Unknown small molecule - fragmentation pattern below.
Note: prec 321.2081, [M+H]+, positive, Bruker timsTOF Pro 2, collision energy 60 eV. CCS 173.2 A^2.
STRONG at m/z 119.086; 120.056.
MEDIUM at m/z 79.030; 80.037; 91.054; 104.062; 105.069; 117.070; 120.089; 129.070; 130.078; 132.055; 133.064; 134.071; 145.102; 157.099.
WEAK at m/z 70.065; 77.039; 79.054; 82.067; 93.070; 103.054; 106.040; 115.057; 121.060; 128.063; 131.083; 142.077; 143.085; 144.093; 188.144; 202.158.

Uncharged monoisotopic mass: 320.2001
Precursor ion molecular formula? C20H25N4+
m/z 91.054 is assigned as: C7H7+
Anyone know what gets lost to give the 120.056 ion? C14H19N
Write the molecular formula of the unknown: C20H24N4
Please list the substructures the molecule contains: tertiary amine; benzene ring; piperidine; imidazole; pyrimidine
Connectivity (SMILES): Cc1c(C)cccc1C1CCCCN1Cc1cnc2ncccn12
